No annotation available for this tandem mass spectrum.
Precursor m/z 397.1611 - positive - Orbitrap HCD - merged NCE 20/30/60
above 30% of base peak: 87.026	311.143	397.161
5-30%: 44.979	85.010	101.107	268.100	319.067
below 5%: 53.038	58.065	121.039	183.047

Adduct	[M+H]+
Formula	C19H28N2O3S2
Smiles	CS(=O)(=O)c1ccc(CCC(=O)N2CCCN(C3CCSC3)CC2)cc1
